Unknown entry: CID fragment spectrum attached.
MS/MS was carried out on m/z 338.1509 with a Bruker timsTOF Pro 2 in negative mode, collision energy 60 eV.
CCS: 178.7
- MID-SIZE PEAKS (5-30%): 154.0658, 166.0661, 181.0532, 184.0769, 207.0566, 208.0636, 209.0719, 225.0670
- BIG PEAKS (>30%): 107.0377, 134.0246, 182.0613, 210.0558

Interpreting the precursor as [M-H]- gives M = 338.1509 + 1.0073, i.e. 339.1582 Da.
10 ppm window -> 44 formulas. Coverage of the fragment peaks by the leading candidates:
C19H21N3O3 -0.3 ppm, 100%
C11H25N5O5S +1.6 ppm, 87%
C12H21N9OS -2.4 ppm, 89%
C12H18FN9O2 +4.2 ppm, 100%
C15H17N9O +7.6 ppm, 88%
Parsimony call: C19H21N3O3 (-0.3 ppm, RDBE 11) beats C12H18FN9O2, which covers the fragments equally but needs more heteroatom kinds.
Given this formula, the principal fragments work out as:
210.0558 C13H8NO2-, loss of C6H12N2O
208.0636 C13H8N2O-, loss of C6H12NO2
207.0566 C13H7N2O-, loss of C6H13NO2
184.0769 C12H10NO-, loss of C7H10N2O2
182.0613 C12H8NO-, loss of C7H12N2O2
181.0532 C12H7NO-, loss of C7H13N2O2
166.0661 C12H8N-, loss of C7H12N2O3
154.0658 C11H8N-, loss of C8H12N2O3
107.0377 C6H5NO-, loss of C13H15N2O2
Rough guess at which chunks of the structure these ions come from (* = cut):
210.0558 *Oc1ccccc1Nc1ccccc1C(*)=O
184.0769 *Oc1ccccc1Nc1ccccc1*
182.0613 *Oc1ccccc1Nc1ccccc1*
181.0532 *Oc1ccccc1Nc1ccccc1*
The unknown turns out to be 1-{2-[(2-methoxyphenyl)amino]benzoyl}pyrrolidine-3-carboxamide; its formula is C19H21N3O3 and its SMILES is C(N)(=O)C1CCN(C(=O)c2ccccc2Nc2ccccc2OC)C1.
